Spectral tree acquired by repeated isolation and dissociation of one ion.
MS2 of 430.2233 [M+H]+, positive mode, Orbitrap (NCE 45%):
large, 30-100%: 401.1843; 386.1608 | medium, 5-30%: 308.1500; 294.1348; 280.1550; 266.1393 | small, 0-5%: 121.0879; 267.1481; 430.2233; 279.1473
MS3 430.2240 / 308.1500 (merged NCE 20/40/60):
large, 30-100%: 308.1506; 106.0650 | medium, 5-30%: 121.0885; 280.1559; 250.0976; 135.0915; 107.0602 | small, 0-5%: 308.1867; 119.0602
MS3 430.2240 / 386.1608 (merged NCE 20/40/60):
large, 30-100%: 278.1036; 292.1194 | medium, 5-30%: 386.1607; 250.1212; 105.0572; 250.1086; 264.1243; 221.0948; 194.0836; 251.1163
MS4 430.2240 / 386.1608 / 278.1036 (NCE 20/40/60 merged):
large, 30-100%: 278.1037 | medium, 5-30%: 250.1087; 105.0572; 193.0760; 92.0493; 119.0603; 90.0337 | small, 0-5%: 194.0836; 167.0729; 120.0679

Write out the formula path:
C25H28N5O2+, minus C8H10O gives C17H18N5O+
C25H28N5O2+, minus C3H8 gives C22H20N5O2+
1. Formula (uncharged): C25H27N5O2
2. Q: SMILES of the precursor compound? CCN(CC)c1ccc(-n2nc3cc(C)c(NC(=O)COc4ccccc4)cc3n2)cc1
